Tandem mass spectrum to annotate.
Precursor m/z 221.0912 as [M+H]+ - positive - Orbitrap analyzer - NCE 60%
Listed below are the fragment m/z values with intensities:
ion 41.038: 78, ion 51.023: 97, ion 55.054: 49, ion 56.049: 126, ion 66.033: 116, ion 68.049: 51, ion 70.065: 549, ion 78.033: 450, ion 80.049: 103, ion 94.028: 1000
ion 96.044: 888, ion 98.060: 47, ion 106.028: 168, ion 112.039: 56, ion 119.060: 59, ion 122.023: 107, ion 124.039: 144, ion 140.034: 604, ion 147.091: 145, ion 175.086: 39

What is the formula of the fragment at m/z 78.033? C5H4N+. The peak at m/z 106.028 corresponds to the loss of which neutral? C5H9NO2. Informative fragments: 70.065 = pyrrolinium (proline/pyrrolidine immonium). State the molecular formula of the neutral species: C11H12N2O3. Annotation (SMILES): O=C(O)c1cccc(C(=O)N2CCCC2)n1. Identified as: 6-(pyrrolidine-1-carbonyl)pyridine-2-carboxylic acid.
